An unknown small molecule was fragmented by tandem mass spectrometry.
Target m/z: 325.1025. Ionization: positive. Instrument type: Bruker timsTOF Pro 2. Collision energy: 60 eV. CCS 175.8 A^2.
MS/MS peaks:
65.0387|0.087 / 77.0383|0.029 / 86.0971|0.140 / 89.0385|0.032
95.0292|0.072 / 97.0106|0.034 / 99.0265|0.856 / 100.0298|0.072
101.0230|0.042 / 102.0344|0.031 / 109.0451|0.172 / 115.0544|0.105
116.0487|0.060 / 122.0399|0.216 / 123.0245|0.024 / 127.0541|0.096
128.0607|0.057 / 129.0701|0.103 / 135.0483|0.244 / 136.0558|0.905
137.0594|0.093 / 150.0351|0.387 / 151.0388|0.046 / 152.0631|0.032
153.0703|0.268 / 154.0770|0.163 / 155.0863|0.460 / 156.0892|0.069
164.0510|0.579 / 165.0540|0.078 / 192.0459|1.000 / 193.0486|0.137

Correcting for [M+H]+, the parent compound comes out at 325.1025 - 1.0073 = 324.0952 Da.
Mass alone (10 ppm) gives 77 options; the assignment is C15H17FN2O3S, error +2.6 ppm, RDBE 8.
Main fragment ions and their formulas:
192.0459 C10H7FNO2+, loss of C5H11NOS
164.0510 C9H7FNO+, loss of C6H11NO2S
150.0351 C8H5FNO+, loss of C7H13NO2S
136.0558 C8H7FN+, loss of C7H11NO3S
122.0399 C7H5FN+, loss of C8H13NO3S
109.0451 C7H6F+, loss of C8H12N2O3S; fluorobenzyl
99.0265 C5H7S+, loss of C10H11FN2O3
86.0971 C5H12N+, loss of C10H6FNO3S
65.0387 C5H5+, loss of C10H13FN2O3S
Fragment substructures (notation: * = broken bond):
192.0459 *C(=O)c1cc2c(cc1F)NC(=O)CC2
164.0510 *c1cc2c(cc1F)NC(=O)CC2
99.0265 *CC1(*)CCSC1
Candidate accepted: O=C1CCc2cc(C(=O)NCC3(O)CCSC3)c(F)cc2N1, C15H17FN2O3S.
